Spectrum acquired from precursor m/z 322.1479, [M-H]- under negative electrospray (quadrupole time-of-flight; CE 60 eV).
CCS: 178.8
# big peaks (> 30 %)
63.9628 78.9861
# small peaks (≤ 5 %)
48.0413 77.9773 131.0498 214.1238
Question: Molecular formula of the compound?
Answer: C17H25NO3S
Question: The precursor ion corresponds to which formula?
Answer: C17H24NO3S-
Question: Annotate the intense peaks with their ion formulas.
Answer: 131.0498 C9H7O-; 78.9861 CH3O2S-; 77.9773 CH2O2S-; 63.9628 O2S-
Question: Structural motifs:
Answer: amide; sulfone; benzene ring
Question: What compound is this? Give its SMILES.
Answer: Cc1cccc(C2(NC(=O)CS(=O)(=O)C(C)C)CCCC2)c1
